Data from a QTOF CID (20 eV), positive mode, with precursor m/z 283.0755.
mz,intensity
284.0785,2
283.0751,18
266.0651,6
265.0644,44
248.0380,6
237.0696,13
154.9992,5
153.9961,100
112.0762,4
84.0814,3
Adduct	[M+H]+
Formula	C12H14N2O4S
Smiles	NC(=O)c1csc(C(=O)N2CCCC(C(=O)O)C2)c1
